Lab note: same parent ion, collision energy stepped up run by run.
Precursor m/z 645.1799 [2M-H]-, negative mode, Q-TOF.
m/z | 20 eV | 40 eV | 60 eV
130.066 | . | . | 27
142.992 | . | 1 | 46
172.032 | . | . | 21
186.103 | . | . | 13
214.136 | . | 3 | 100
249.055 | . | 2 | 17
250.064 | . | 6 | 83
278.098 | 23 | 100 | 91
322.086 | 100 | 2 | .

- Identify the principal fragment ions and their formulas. 322.086 C14H16N3O4S-; 142.992 C4H3N2O2S-
- Molecular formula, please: C14H17N3O4S
- Which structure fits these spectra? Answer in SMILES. CCn1cc(S(=O)(=O)Nc2cccc(CC(=O)O)c2)nc1C
